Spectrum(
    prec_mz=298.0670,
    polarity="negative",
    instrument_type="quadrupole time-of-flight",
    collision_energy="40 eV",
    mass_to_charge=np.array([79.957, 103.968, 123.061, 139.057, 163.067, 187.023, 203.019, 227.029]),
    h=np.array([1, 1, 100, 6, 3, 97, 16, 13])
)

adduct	[M-H]-
neutral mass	299.0740
precursor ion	C12H13FN3O3S-
fragments	187.023 C8H8FO2S-; 123.061 C8H8F-
formula	C12H14FN3O3S
rdbe	7
groups	sulfonamide; benzene ring; aryl fluoride
smiles	CCc1nonc1NS(=O)(=O)c1cc(C)c(F)c(C)c1
name	N-(4-ethyl-1,2,5-oxadiazol-3-yl)-4-fluoro-3,5-dimethylbenzene-1-sulfonamide
